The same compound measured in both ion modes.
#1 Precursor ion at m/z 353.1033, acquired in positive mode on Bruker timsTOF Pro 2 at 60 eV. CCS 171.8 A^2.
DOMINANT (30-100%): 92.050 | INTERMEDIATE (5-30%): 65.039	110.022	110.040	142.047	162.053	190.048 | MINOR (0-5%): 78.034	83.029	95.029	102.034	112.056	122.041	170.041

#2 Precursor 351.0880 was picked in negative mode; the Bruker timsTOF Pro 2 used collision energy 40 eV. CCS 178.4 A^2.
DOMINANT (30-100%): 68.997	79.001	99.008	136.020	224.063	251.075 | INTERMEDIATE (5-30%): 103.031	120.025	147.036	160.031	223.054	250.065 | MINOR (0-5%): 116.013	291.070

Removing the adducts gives 352.0960 from 353.1033 as [M+H]+; 352.0953 from 351.0880 as [M-H]-.
1. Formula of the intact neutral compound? C16H12F4N4O
2. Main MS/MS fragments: from the [M+H]+ precursor, 190.048 C8H7F3NO+; 162.053 C7H7F3N+; 142.047 C7H6F2N+; 92.050 C6H6N+
3. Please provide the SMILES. Fc1ccc2c(NCc3cccnc3OCC(F)(F)F)ncnc2c1
